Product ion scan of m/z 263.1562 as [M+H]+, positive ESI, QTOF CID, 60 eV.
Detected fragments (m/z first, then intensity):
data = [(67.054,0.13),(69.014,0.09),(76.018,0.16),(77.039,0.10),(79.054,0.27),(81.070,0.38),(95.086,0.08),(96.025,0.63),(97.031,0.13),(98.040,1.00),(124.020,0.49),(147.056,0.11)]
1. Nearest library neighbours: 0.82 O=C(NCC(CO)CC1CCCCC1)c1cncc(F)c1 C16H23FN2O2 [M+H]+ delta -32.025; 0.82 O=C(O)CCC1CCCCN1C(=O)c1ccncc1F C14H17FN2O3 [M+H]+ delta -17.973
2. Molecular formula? C15H19FN2O
3. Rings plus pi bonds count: 7
4. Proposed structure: c1(C(=O)N2CCC3(CCCCC3)C2)ccncc1F
